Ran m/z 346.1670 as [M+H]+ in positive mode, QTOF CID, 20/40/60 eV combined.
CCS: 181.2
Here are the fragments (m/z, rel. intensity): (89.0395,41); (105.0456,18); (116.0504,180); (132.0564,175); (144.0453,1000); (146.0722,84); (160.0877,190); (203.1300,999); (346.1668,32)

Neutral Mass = 345.1590
Precursor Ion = C20H20N5O+
Fragments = 203.1300 C11H15N4+; 160.0877 C9H10N3+; 144.0453 C9H6NO+; 132.0564 C7H6N3+; 116.0504 C8H6N+
Formula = C20H19N5O
Rdbe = 14
Groups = amide, aniline nitrogen, nitrile, benzene ring, pyridine, indole
Smiles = N#Cc1cccnc1N1CCCN(C(=O)c2c[nH]c3ccccc23)CC1
Name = 2-[4-(1H-indole-3-carbonyl)-1,4-diazepan-1-yl]pyridine-3-carbonitrile
